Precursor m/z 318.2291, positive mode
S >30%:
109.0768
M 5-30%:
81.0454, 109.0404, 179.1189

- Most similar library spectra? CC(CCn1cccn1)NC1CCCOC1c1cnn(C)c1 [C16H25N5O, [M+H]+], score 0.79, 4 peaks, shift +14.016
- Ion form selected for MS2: [M+H]+
- Neutral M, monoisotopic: 317.2216
- Which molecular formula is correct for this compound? C17H27N5O
- Assigned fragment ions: 179.1189 C10H15N2O+, 109.0768 C6H9N2+, 109.0404 C5H5N2O+, 81.0454 C4H5N2+
- Structural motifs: amide; pyrazole
- Output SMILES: CCC(CC)n1nc(C(=O)N(C)Cc2cnn(CC)c2)cc1C
- What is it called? N-[(1-ethyl-1H-pyrazol-4-yl)methyl]-N,5-dimethyl-1-(pentan-3-yl)-1H-pyrazole-3-carboxamide
- Instrument: Bruker timsTOF Pro 2
- Which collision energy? stepped 20/40/60 eV
- Collision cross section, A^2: 263.8
